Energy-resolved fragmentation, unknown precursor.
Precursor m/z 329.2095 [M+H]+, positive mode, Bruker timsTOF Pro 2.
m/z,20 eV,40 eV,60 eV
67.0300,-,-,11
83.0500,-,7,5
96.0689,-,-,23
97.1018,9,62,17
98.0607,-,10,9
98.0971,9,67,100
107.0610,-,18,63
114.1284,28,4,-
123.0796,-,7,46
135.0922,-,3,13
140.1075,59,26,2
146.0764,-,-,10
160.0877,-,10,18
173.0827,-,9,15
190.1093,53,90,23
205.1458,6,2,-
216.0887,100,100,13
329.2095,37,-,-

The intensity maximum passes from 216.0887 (C10H10N5O+) at low energy to 98.0971 (C6H12N+) at high energy.
Question: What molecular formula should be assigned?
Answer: C17H24N6O
Question: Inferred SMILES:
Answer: Cc1cc(C)nc(-n2nccc2NC(=O)N2CC(C)CC2(C)C)n1
Question: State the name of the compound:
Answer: N-[1-(4,6-dimethylpyrimidin-2-yl)-1H-pyrazol-5-yl]-2,2,4-trimethylpyrrolidine-1-carboxamide
